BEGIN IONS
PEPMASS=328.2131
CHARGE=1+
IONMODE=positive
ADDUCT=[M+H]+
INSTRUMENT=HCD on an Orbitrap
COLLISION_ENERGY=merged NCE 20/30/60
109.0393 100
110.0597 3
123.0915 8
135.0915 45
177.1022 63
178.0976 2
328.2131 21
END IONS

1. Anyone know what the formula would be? C18H25N5O
2. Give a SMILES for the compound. Cc1c(C(=O)NCc2ncccc2N(C)C)cnn1C1CCCC1
